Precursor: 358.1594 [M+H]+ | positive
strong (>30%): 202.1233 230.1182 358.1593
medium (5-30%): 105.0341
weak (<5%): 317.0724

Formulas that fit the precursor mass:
C10H25FN7O2PS (+2.6 ppm), C19H23N3O2S (+2.9 ppm), C9H21F2N9O2S (+4.0 ppm), C15H29ClFNO3S (-5.5 ppm); 65 CHNOPSFCl formulas within 10 ppm
Suggest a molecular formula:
C19H23N3O2S
Structure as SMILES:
CN(Cc1nccs1)C(=O)C1(C)CCCN(C(=O)c2ccccc2)C1
MS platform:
Bruker timsTOF Pro 2
Energy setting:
20 eV
CCS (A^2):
177.2
